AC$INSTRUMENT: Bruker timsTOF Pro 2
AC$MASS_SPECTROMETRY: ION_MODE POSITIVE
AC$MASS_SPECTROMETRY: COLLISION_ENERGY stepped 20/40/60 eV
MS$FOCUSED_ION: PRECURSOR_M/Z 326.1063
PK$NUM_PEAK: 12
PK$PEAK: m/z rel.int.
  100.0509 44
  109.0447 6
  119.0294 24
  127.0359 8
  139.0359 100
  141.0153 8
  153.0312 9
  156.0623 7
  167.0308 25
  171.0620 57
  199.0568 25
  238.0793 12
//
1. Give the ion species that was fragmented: [M+H]+
2. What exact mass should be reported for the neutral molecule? 325.0986
3. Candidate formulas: C13H13F2N5O3 (+1.2 ppm), C13H22ClFNO3P (-6.0 ppm), C21H12FN3 (-7.7 ppm); 58 CHNOPSFCl formulas within 10 ppm
4. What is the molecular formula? C13H13F2N5O3
5. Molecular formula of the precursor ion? C13H14F2N5O3+
6. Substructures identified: ester; amide; methoxy; benzene ring; aryl fluoride
7. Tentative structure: COC(=O)C(C)(NC(=O)Cn1cnnn1)c1cc(F)ccc1F
